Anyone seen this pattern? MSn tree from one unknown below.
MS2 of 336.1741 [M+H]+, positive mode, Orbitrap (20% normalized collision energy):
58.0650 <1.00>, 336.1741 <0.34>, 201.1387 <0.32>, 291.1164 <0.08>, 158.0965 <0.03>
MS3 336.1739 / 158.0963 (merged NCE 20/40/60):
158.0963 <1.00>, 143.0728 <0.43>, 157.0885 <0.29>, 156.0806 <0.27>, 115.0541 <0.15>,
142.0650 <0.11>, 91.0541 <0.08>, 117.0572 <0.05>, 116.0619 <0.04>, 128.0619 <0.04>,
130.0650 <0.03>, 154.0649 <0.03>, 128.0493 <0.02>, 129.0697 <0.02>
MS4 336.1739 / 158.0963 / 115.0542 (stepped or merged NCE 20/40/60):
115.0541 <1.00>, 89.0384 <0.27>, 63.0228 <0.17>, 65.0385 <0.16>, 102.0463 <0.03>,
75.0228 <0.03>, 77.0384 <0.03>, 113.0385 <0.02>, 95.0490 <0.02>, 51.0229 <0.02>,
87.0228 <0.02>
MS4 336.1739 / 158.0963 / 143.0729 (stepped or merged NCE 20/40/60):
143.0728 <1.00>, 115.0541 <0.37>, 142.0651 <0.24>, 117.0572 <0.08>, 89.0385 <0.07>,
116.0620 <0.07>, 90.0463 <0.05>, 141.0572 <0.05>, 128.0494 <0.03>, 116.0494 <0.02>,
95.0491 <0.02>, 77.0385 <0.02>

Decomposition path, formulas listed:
C17H26N3O2S+, minus C6H14N2O2S gives C11H12N+, minus C2H5N gives C9H7+
C17H26N3O2S+, minus C6H14N2O2S gives C11H12N+, minus CH3 gives C10H9N+
1. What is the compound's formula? C17H25N3O2S
2. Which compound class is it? Organoheterocyclic compounds > Indoles and derivatives > Tryptamines and derivatives
3. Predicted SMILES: CN(C)CCc1c[nH]c2ccc(CS(=O)(=O)N3CCCC3)cc12
4. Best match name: Almotriptan
